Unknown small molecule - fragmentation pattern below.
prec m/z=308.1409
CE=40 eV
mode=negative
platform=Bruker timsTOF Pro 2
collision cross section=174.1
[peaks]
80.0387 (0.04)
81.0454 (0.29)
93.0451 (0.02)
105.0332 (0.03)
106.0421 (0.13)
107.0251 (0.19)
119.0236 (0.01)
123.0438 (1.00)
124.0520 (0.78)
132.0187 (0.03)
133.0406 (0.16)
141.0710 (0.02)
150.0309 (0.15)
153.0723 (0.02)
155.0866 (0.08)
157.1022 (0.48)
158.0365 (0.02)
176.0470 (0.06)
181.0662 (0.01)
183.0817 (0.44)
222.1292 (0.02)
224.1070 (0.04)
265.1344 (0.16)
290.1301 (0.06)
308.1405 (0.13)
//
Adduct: [M-H]-
Neutral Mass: 309.1477
Precursor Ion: C18H18N3O2-
Fragments: 265.1344 C17H17N2O-; 183.0817 C13H11O-; 157.1022 C12H13-; 150.0309 C6H4N3O2-; 133.0406 C7H5N2O-; 124.0520 C5H6N3O-; 107.0251 C5H3N2O-; 81.0454 C4H5N2-
Formula: C18H19N3O2
Rdbe: 11
Groups: amide, benzene ring
Smiles: c1c(NC(=O)C2CC23CCCc2ccccc23)c[nH]c1C(N)=O
